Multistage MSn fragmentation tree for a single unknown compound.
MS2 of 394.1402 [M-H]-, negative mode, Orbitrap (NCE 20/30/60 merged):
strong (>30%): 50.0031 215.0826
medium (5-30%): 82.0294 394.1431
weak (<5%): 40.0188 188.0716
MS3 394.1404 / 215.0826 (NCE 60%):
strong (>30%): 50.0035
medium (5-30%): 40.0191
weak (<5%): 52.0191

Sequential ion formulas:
C21H20N3O5-, minus C9H9NO3 gives C12H11N2O2-
Question: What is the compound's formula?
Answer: C21H21N3O5
Question: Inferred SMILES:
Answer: COc1cc(NC(=O)c2nn(-c3ccc(C)cc3)c(=O)cc2OC)cc(OC)c1
